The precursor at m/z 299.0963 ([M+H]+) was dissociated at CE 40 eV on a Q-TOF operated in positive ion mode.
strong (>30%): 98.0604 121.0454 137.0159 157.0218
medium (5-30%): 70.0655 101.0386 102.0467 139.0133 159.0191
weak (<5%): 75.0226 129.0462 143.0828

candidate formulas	C7H16ClFN8S (-0.3 ppm), C7H15F5N4OS (+1.2 ppm), C14H16ClFN2O2 (+2.0 ppm), C8H11FN10S (+5.8 ppm), C17H12F2N2O (-9.2 ppm); 44 CHNOPSFCl formulas within 10 ppm
formula	C14H16ClFN2O2
precursor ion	C14H17ClFN2O2+
smiles	C1(C(=O)NC(C)c2cc(Cl)ccc2F)CCCC(=O)N1
